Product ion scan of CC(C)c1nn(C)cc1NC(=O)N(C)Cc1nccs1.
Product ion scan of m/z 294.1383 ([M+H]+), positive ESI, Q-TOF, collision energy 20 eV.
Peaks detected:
86.007(22)
124.051(6)
129.049(66)
166.098(100)
